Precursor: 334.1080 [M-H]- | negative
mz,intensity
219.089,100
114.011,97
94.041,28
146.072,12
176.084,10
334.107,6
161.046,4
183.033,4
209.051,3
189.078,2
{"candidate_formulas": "C15H18ClN5O2 (+1.1 ppm), C16H13N7O2 (+6.6 ppm), C18H22FNS2 (-7.4 ppm); 68 CHNOPSFCl formulas within 10 ppm", "formula": "C15H18ClN5O2", "groups": "amide; pyrimidine; aryl chloride", "smiles": "Cn1cc(Cl)cc1C(=O)NC1CCOCC1Nc1ccncn1", "instrument": "Bruker timsTOF Pro 2", "collision_energy": "40 eV", "ccs": "179.9"}
